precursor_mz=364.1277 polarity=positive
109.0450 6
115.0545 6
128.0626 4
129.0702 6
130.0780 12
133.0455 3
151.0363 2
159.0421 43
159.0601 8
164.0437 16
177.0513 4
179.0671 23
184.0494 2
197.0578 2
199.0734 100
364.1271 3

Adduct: [M+H]+
Neutral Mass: 363.1195
Formula: C18H16F3N3O2
Fragments: 199.0734 C11H10F3+; 179.0671 C11H9F2+; 159.0601 C11H8F+; 159.0421 C8H6F3+; 129.0702 C10H9+
Groups: secondary amine; benzene ring; furan; trifluoromethyl
Smiles: C1CC1C(NCc1nc(-c2ccco2)no1)c1cccc(C(F)(F)F)c1
Instrument: Bruker timsTOF Pro 2
Collision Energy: stepped 20/40/60 eV
Ccs: 176.3
